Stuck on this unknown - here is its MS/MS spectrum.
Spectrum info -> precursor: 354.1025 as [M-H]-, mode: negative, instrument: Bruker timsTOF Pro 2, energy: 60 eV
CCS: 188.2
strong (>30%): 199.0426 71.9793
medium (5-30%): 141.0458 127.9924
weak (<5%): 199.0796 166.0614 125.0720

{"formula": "C17H17N5O2S", "smiles": "N#Cc1c(CSc2n[nH]c(=O)n2CC2CCCO2)cn2ccccc12", "name": "2-[({5-oxo-4-[(oxolan-2-yl)methyl]-4,5-dihydro-1H-1,2,4-triazol-3-yl}sulfanyl)methyl]indolizine-1-carbonitrile"}
